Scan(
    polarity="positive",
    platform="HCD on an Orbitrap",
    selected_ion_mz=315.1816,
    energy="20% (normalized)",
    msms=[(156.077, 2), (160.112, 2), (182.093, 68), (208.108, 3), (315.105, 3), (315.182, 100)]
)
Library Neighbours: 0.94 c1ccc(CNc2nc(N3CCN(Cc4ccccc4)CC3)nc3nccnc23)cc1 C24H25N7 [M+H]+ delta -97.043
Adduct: [M+H]+
Formula: C17H22N4O2
Fragments: 182.093 C8H12N3O2+
Groups: methoxy, aniline nitrogen, benzene ring, piperazine, pyrimidine
Smiles: COc1cc(OC)nc(N2CCN(c3cccc(C)c3)CC2)n1
Name: 4,6-dimethoxy-2-[4-(3-methylphenyl)piperazin-1-yl]pyrimidine
